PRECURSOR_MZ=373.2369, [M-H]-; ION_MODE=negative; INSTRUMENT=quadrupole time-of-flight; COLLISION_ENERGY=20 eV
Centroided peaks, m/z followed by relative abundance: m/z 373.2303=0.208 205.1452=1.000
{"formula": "C19H30N6O2", "fragments": "205.1452 C11H17N4-", "smiles": "CC1c2nnc(C3CCCC3)n2CCN1C(=O)NCCCN1CCCC1=O"}
